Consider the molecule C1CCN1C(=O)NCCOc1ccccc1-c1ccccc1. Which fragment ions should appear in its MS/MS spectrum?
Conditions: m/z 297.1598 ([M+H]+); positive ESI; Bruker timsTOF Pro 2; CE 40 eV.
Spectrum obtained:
| MZ | norm. int. [%] | label |
| :--- | :--- | :--- |
| 84.045 | 21 | C4H6NO+ |
| 99.056 | 100 | C4H7N2O+ |
| 127.087 | 79 | C6H11N2O+ |
Ion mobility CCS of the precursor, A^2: 167.7
